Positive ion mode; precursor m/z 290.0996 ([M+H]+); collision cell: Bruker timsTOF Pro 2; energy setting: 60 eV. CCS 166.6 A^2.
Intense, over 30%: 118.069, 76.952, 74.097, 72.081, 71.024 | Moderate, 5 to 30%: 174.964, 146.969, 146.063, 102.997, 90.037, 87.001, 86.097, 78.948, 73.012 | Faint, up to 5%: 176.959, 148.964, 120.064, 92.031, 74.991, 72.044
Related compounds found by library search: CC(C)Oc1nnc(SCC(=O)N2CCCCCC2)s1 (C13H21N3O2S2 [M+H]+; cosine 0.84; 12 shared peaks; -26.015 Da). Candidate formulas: C11H19N3O2S2 (+1.6 ppm), C13H17F2NO2S (-8.6 ppm), C15H15NO5 (-9.3 ppm); 37 CHNOPSFCl formulas within 10 ppm. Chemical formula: C11H19N3O2S2. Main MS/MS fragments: 146.969 C3H3N2OS2+, 118.069 C5H12NS+, 102.997 C2H3N2OS+, 90.037 C3H8NS+, 87.001 C2H3N2S+, 86.097 C5H12N+, 74.097 C4H12N+, 72.081 C4H10N+. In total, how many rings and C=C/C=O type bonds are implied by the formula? 4. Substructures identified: amide; thioether. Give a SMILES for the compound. C(C)N(CC)C(=O)CSc1nnc(OC(C)C)s1.
